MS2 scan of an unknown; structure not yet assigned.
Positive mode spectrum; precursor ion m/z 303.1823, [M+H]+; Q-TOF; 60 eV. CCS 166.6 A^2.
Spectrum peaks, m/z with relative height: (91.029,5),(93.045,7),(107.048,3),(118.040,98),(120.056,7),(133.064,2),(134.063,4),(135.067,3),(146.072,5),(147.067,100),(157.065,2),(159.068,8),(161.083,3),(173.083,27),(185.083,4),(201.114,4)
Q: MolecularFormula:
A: C16H22N4O2
Q: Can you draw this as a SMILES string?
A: c1nc(N2CCC(OCC3CCOC3)CC2)c2cc[nH]c2n1
Q: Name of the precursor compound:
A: 4-[(oxolan-3-yl)methoxy]-1-{7H-pyrrolo[2,3-d]pyrimidin-4-yl}piperidine
